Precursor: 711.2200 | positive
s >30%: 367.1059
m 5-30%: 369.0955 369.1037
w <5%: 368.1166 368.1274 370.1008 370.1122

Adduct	[2M+Na]+
Formula	C16H17ClN6O
Instrument	Bruker timsTOF Pro 2
Collision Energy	40 eV
Ccs	261.6
